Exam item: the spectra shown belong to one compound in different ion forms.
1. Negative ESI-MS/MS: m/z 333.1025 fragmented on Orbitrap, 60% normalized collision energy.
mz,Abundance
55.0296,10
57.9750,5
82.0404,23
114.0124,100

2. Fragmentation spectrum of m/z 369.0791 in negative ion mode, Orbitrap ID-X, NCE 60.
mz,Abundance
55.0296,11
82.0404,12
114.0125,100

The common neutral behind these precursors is 334.1098 from 333.1025 as [M-H]-; 334.1097 from 369.0791 as [M+Cl]-.
formula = C15H18N4O3S
fragments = from the [M+Cl]- precursor, 114.0125 C3H4N3S-, 82.0404 C3H4N3-
smiles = CC(C)OC(=O)c1cccc(NC(=O)CSc2nncn2C)c1
name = isopropyl 3-({[(4-methyl-4H-1,2,4-triazol-3-yl)sulfanyl]acetyl}amino)benzoate
